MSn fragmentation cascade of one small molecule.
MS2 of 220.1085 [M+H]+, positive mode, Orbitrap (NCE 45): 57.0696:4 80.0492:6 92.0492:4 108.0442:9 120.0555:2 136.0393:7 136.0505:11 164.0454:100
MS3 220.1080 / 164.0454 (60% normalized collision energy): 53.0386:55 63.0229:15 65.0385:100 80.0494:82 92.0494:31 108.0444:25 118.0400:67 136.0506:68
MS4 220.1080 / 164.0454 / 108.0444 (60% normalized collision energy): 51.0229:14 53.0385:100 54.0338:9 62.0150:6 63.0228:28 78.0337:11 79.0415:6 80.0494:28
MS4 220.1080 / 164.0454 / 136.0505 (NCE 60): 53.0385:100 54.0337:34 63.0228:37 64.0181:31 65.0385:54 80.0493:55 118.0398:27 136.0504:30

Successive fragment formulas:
C11H14N3O2+, minus C4H8 gives C7H6N3O2+, minus CN2O gives C6H6NO+
C11H14N3O2+, minus C4H8 gives C7H6N3O2+, minus CO gives C6H6N3O+
Formula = C11H13N3O2
Smiles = CC(C)Cn1ncc2cc(C(=O)O)cnc21
